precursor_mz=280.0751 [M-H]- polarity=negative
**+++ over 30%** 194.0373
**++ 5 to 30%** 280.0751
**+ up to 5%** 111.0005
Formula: C14H16ClNO3
Fragments: 194.0373 C10H9ClNO-, 111.0005 C6H4Cl-
Smiles: CC(CN(C(=O)c1ccccc1Cl)C1CC1)C(=O)O
Instrument: Bruker timsTOF Pro 2
Collision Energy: stepped 20/40/60 eV
Ccs: 173.2
